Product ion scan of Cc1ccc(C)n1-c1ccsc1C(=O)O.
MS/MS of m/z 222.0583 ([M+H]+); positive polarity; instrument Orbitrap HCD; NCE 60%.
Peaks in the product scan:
mz,intensity,formula
189.024,100,C10H7NOS+
160.022,56,C9H6NS+
161.029,24,C9H7NS+
91.054,21,
176.053,18,C10H10NS+
134.019,17,
143.073,13,
65.039,12,C5H5+
115.054,12,
117.057,12,
188.016,11,C10H6NOS+
130.065,10,
174.037,9,C10H8NS+
110.006,9,
186.037,9,C11H8NS+
131.073,8,
